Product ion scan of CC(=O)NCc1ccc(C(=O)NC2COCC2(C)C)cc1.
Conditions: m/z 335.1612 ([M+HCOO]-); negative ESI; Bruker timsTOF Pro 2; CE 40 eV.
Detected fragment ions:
strong (>30%): 148.0770 [C9H10NO-] 289.1553 [C16H21N2O3-]
medium (5-30%): 259.1462 [C15H19N2O2-]
weak (<5%): 218.1186 [C13H16NO2-] 290.1538
CCS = 181.8
